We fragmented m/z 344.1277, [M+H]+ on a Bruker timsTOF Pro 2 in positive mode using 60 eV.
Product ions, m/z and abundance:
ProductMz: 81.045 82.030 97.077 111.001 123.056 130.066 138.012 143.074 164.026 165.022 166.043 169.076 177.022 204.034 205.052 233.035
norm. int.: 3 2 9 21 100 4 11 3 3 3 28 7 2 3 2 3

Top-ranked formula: C17H18ClN5O. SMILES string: CCc1c(NC(=O)c2cc(C)nn2C)cnn1-c1cccc(Cl)c1. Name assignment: N-[1-(3-chlorophenyl)-5-ethyl-1H-pyrazol-4-yl]-1,3-dimethyl-1H-pyrazole-5-carboxamide.
